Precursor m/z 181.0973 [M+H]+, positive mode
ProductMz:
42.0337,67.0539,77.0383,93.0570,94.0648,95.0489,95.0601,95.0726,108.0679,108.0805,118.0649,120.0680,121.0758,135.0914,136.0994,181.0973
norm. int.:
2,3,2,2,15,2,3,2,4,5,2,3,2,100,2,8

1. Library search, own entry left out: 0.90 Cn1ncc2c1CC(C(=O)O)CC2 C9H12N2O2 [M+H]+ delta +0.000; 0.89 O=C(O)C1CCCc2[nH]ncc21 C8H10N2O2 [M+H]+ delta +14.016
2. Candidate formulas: C9H12N2O2 (+0.8 ppm)
3. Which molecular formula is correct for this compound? C9H12N2O2
4. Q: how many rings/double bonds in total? 5
5. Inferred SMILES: Cn1cc2c(n1)CCCC2C(=O)O
6. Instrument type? Orbitrap ID-X
7. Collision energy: NCE 45
